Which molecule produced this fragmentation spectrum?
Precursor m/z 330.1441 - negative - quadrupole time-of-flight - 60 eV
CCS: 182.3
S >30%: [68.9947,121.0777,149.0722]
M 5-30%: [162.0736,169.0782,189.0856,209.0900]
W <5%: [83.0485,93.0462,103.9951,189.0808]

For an [M-H]- ion, the uncharged species has mass 330.1441 + 1.0073 = 331.1514 Da.
Even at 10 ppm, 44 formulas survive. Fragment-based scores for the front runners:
C8H20F3N9S -0.2 ppm, 99%
C15H20F3N3O2 +1.9 ppm, 100%
C13H25F3NO3P -3.1 ppm, 93%
C14H26N3O2PS +9.2 ppm, 100%
Both C15H20F3N3O2 and C14H26N3O2PS annotate the same product ions, yet the formula is C15H20F3N3O2 (+1.9 ppm, RDBE 6).
Fragment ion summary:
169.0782 C8H10FN2O-, loss of C7H9F2NO
162.0736 C7H10F2NO-, loss of C8H9FN2O
149.0722 C8H9N2O-, loss of C7H10F3NO
93.0462 C5H5N2-, loss of C10H14F3NO2
83.0485 C5H7O-, loss of C10H12F3N3O
68.9947 CF3-, loss of C14H19N3O2
Correct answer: Cc1ccc(O)c(CN2CCCC(C(=O)NCC(F)(F)F)C2)n1 with formula C15H20F3N3O2
